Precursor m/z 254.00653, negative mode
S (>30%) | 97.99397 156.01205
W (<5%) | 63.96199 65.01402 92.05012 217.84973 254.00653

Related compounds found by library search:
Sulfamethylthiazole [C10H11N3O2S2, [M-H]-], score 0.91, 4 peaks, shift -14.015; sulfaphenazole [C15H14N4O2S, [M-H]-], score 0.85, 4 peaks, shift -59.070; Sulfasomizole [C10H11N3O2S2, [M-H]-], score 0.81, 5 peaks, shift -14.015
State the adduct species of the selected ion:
[M-H]-
Exact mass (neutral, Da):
255.0136
Empirical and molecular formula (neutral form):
C9H9N3O2S2
What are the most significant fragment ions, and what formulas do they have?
156.01205 C6H6NO2S-, 97.99397 C3H2N2S-, 63.96199 O2S-
Annotated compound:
sulfathiazole
What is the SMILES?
Nc1ccc(S(=O)(=O)Nc2nccs2)cc1
Instrument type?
Orbitrap ID-X
CE:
NCE 30
